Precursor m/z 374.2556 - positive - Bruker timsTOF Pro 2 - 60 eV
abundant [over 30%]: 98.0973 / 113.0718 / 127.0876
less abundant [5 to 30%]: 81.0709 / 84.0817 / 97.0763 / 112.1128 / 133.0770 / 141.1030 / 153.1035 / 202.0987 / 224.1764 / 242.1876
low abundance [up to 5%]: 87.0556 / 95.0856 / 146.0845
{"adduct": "[M+H]+", "neutral_mass": "373.2478", "precursor_ion": "C20H32N5O2+", "fragments": "127.0876 C6H11N2O+, 113.0718 C5H9N2O+, 98.0973 C6H12N+", "formula": "C20H31N5O2", "rdbe": "8", "groups": "alcohol; tertiary amine; urea; benzene ring; piperazine; imidazole", "smiles": "Cc1nc2ccccc2n1CCNC(=O)N1CCN(CC(C)(C)O)C(C)C1"}
